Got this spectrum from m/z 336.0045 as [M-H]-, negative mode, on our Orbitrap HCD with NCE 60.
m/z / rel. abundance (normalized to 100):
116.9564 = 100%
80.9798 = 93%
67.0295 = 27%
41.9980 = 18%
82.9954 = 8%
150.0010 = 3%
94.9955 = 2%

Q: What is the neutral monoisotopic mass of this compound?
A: 337.0110
Q: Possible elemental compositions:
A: C14H12ClN3OS2 (+2.2 ppm), C9H4ClF4N7O (+4.7 ppm), C9H12N3O7PS (-4.7 ppm); 52 CHNOPSFCl formulas within 5 ppm
Q: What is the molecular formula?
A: C14H12ClN3OS2
Q: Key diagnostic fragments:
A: 41.9980 = cyanate
Q: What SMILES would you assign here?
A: O=C(NCC(c1cccs1)n1cccn1)c1ccc(Cl)s1
